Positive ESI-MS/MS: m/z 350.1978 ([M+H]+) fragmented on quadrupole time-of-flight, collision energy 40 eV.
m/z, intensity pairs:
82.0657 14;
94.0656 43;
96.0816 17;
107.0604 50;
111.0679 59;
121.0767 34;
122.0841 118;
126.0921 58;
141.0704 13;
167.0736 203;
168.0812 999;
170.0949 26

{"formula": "C20H23N5O", "rdbe": "12", "groups": "methoxy, tertiary amine, benzene ring, pyridine, pyrrolidine", "smiles": "C(c1cccc(-c2cccnc2)c1)N1CC(OC)C(c2cn(C)nn2)C1"}
